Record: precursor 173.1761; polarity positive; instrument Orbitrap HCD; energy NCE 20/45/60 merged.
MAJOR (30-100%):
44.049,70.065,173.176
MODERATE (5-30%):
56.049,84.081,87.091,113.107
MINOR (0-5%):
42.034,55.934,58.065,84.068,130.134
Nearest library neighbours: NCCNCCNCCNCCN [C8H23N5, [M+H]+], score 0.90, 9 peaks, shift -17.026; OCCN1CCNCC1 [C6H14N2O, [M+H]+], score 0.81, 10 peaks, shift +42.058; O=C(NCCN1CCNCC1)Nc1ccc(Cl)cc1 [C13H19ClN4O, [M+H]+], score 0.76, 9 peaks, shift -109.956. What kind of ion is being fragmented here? [M+H]+. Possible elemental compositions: C8H20N4 (+0.2 ppm). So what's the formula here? C8H20N4. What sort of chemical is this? Organic nitrogen compounds > Organonitrogen compounds > Amines. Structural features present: secondary amine. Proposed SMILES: C1CNCCNCCNCCN1. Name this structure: Cyclen.
